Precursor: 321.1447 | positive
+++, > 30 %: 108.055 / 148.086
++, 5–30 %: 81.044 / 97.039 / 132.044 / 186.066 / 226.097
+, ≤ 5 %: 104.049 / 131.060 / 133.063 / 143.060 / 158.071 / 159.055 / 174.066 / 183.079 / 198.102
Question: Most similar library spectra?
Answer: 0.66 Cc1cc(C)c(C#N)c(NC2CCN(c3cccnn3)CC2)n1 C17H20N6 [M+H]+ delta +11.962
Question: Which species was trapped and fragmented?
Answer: [M+H]+
Question: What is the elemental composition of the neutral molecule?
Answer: C17H16N6O
Question: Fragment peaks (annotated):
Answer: 226.097 C13H12N3O+, 186.066 C10H8N3O+, 174.066 C9H8N3O+, 148.086 C8H10N3+, 132.044 C8H6NO+, 108.055 C5H6N3+, 97.039 C4H5N2O+, 81.044 C4H5N2+
Question: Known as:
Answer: 6-(pyridin-4-yl)-2-{[1-(pyrimidin-2-yl)azetidin-3-yl]methyl}-2,3-dihydropyridazin-3-one
Question: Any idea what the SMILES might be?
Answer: O=c1ccc(-c2ccncc2)nn1CC1CN(c2ncccn2)C1
Question: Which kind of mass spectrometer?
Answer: Orbitrap ID-X
Question: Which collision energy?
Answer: NCE 60
